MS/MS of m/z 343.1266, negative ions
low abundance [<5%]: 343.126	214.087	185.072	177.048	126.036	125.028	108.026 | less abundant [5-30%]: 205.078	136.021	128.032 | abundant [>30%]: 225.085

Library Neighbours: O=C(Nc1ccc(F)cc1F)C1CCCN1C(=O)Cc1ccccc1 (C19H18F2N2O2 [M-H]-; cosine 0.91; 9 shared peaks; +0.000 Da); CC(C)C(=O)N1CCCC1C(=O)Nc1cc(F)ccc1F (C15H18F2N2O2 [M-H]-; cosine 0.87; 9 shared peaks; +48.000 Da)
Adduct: [M-H]-
Neutral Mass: 344.1336
Candidate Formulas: C19H18F2N2O2 (+0.7 ppm), C10H20N10S2 (+7.2 ppm), C17H20N4O2S (+9.2 ppm), C14H16F4N6 (-9.8 ppm); 70 CHNOPSFCl formulas within 10 ppm
Formula: C19H18F2N2O2
Smiles: O=C(Nc1cc(F)ccc1F)C1CCCN1C(=O)Cc1ccccc1
Instrument: Bruker timsTOF Pro 2
Collision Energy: stepped 20/40/60 eV
Ccs: 180.8
